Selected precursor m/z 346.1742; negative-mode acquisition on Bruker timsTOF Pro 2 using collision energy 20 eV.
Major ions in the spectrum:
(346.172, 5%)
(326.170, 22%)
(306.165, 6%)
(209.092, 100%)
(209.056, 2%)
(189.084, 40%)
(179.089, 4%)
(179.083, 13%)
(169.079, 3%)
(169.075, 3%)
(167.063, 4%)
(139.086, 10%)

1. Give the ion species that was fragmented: [M-H]-
2. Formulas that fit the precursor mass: C16H24F3N3O2 (-1.7 ppm), C17H28F2NO2P (-3.2 ppm), C19H26FN3S (-4.8 ppm), C14H29F3NO3P (-6.4 ppm), C13H28ClF2N3O3 (+7.9 ppm); 36 CHNOPSFCl formulas within 10 ppm
3. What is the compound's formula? C16H24F3N3O2
4. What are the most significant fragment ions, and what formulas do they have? 326.170 C16H22F2N3O2-; 209.092 C8H12F3N2O-; 179.083 C9H11N2O2-; 169.079 C8H10FN2O-; 139.086 C7H11N2O-
5. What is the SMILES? O=C1CC2(NC(=O)NC(C3CCCC3)C(F)(F)F)CCCCC2N1
